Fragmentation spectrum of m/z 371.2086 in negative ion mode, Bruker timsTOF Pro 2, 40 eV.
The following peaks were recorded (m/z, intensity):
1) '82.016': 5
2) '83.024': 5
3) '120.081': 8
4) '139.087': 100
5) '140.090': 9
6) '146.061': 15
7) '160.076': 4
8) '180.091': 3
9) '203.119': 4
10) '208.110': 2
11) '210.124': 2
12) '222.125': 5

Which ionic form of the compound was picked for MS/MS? [M-H]-
Exact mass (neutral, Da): 372.2161
Ion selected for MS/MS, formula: C20H27N4O3-
Annotated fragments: 146.061 C9H8NO-; 139.087 C7H11N2O-; 120.081 C8H10N-; 83.024 C3H3N2O-; 82.016 C3H2N2O-
Which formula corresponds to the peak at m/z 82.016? C3H2N2O-
Neutral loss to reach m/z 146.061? C11H19N3O2
Which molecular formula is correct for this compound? C20H28N4O3
How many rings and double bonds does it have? 9
Functional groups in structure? amide, tertiary amine, benzene ring
Any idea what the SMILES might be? CCc1ccccc1NC(=O)CN(C)CC(=O)Nc1cc(C(C)(C)C)no1
